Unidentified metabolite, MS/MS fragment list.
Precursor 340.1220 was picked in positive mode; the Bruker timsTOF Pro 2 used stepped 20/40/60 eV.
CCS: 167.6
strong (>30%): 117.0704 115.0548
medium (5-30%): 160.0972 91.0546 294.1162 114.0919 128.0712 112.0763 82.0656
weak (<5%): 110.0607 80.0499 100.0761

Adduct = [M+H]+
Precursor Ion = C16H22NO5S+
Formula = C16H21NO5S
Rdbe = 7
Smiles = c1cccc2c1CC(S(=O)(=O)N1CCCC(OC)(C(=O)O)C1)C2
Name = 1-(2,3-dihydro-1H-indene-2-sulfonyl)-3-methoxypiperidine-3-carboxylic acid
